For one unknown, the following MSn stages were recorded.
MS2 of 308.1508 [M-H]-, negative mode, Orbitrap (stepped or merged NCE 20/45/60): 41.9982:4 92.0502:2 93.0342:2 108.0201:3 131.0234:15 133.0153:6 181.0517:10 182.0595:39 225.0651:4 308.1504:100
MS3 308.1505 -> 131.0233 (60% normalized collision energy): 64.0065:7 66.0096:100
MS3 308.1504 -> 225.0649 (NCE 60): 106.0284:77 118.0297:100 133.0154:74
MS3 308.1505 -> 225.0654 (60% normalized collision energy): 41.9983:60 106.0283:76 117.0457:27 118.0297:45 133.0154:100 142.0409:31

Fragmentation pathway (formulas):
C17H18N5O- -(C12H17O)-> C5HN5-
C17H18N5O- -(C6H11)-> C11H7N5O-
C17H18N5O- -(C6H11)-> C11H7N5O-
Give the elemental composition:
C17H19N5O
Enter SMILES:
c1ccc(Oc2nc(NC3CCCCC3)c3[nH]cnc3n2)cc1
